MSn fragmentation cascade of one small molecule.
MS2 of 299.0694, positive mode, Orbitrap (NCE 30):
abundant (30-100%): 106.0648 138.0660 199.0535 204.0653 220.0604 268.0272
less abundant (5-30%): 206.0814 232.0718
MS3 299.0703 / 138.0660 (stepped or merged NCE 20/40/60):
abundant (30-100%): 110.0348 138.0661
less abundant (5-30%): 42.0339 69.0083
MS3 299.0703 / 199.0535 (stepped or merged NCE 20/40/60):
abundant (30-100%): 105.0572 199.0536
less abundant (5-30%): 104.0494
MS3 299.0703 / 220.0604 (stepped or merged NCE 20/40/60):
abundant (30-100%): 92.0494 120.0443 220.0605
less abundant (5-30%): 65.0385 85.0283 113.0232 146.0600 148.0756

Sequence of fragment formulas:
C12H15N2O5S+, minus C4H4O3 gives C8H11N2O2S+
Adduct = [M+H]+
Formula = C12H14N2O5S
Smiles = CNS(=O)(=O)c1ccc(N2CC(C(=O)O)CC2=O)cc1
